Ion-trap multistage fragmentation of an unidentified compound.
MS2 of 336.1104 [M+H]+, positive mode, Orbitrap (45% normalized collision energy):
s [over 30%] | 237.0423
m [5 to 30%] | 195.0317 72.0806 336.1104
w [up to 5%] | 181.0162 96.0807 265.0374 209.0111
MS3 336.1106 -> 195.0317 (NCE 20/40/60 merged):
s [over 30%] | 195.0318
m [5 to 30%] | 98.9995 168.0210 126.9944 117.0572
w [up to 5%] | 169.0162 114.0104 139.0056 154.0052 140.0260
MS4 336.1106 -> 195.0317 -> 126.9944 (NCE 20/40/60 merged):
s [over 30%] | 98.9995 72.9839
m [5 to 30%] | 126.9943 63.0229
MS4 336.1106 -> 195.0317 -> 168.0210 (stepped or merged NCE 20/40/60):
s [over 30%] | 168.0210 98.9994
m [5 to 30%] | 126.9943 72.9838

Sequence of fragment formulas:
C16H19ClN3O3+ -(C7H11NO2)-> C9H8ClN2O+ -(CHN)-> C8H7ClNO+
Formula	C16H18ClN3O3
Smiles	N1(C(=O)C2CN(c3nc4cc(Cl)ccc4o3)CCO2)CCCC1
